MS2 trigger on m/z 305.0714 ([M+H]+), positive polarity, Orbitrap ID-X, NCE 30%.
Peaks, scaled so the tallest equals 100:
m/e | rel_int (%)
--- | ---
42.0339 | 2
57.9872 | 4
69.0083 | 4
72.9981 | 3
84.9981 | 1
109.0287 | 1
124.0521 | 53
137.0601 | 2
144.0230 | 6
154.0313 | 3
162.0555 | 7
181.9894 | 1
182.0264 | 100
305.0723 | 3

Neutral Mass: 304.0630
Fragments: 124.0521 C7H8O2+
Formula: C13H12N4O3S
Groups: methoxy, benzene ring
Smiles: COc1ccc(OCc2nn3c(=O)c(C)nnc3s2)cc1
